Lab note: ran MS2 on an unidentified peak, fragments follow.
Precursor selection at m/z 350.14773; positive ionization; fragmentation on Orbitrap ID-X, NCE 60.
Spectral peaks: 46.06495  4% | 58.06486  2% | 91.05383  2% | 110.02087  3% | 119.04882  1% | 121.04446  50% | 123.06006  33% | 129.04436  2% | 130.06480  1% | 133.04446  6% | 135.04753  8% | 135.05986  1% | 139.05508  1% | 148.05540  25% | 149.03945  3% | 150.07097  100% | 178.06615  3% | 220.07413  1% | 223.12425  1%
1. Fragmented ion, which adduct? [M+H]+
2. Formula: C15H19F4N3O2
3. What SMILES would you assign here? CCNC(=O)CNC(=O)C(NCC(F)(F)F)c1ccc(F)cc1C
